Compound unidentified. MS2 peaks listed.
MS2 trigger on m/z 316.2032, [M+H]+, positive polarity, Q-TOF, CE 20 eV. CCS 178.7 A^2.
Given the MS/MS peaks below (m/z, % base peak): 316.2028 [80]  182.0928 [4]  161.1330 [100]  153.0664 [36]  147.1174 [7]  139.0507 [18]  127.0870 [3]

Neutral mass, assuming [M+H]+: 316.2032 - 1.0073 = 315.1959 Da.
We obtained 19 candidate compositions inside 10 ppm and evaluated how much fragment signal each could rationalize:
C15H26FN3O3 +0.3 ppm, 100%
C18H25N3O2 +4.0 ppm, 100%
C15H29N3O2S -6.7 ppm, 100%
C23H25N -8.8 ppm, 64%
C11H22FN9O +8.8 ppm, 66%
Tied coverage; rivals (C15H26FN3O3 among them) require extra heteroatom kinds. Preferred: C18H25N3O2, +4.0 ppm, RDBE 8.
Key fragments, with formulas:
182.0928 C8H12N3O2+, loss of C10H14
153.0664 C7H9N2O2+, loss of C11H17N
147.1174 C11H15+, loss of C7H11N3O2
139.0507 C6H7N2O2+, loss of C12H19N
Parts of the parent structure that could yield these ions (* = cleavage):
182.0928 *CNC(=O)c1c(C)nn(C)c1OC
153.0664 *C(=O)c1c(C)nn(C)c1OC
147.1174 *CCc1c(C)cc(C)cc1C
Structure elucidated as COc1c(C(=O)NCCc2c(C)cc(C)cc2C)c(C)nn1C; its formula is C18H25N3O2.
